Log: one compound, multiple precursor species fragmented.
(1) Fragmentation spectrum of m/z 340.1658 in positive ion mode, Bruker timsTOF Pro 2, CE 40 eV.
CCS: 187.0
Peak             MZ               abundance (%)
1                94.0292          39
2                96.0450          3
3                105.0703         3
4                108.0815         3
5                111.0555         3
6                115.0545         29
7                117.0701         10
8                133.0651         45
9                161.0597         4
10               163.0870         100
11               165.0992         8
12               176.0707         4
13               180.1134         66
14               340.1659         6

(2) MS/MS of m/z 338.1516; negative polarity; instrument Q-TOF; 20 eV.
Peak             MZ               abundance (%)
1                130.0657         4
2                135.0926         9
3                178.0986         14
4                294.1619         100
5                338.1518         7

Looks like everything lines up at 339.1585 from 340.1658 as [M+H]+, 339.1589 from 338.1516 as [M-H]- neutral.
1. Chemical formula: C19H21N3O3
2. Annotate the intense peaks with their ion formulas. from the [M-H]- precursor, 294.1619 C18H20N3O-; 178.0986 C9H12N3O-; 135.0926 C8H11N2-; 130.0657 C9H8N-
3. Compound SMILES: Cc1nc(C(C)C)ncc1C(=O)NC1CC(C(=O)O)c2ccccc21
